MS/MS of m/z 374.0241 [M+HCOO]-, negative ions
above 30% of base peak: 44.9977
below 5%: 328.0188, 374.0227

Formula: C13H16BrNO4
Smiles: COc1cc(Br)cc(C(=O)N2CC(O)CC2CO)c1
Instrument: Orbitrap ID-X
Collision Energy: NCE 15
